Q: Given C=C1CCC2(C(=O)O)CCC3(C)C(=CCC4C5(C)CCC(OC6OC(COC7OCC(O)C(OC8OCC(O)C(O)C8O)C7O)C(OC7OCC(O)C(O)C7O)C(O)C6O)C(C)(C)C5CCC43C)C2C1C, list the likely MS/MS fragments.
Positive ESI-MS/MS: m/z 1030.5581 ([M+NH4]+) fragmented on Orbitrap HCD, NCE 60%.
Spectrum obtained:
Intense (>30%): [97.028	85.028	73.028	69.033]
Moderate (5-30%): [127.038	119.085	115.039	107.085	105.070	95.085	81.070	81.033	71.013]
